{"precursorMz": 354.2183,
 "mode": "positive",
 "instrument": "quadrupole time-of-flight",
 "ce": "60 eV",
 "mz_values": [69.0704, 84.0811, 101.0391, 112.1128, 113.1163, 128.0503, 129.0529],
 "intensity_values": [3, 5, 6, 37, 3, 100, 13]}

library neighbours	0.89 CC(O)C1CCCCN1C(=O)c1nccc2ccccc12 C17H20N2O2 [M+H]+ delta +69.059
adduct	[M+H]+
candidate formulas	C12H29FN7O2P (+1.7 ppm), C21H27N3O2 (+2.0 ppm), C19H26F3N3 (+8.9 ppm), C18H28F5N (-9.0 ppm); 31 CHNOPSFCl formulas within 10 ppm
formula	C21H27N3O2
diagnostic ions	84.0811 = tetrahydropyridinium (piperidine type)
smiles	O=C(c1nccc2ccccc12)N1CCC(OCCN2CCCCC2)C1
name	1-{3-[2-(piperidin-1-yl)ethoxy]pyrrolidine-1-carbonyl}isoquinoline
